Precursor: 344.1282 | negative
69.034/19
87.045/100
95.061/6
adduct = [M-H]-
formula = C14H23N3O5S
precursor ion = C14H22N3O5S-
smiles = CCn1cc(S(=O)(=O)N2CCC(O)(C(C)(C)C(=O)O)CC2)cn1
name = 2-{1-[(1-ethyl-1H-pyrazol-4-yl)sulfonyl]-4-hydroxypiperidin-4-yl}-2-methylpropanoic acid
instrument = Orbitrap ID-X
collision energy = NCE 60
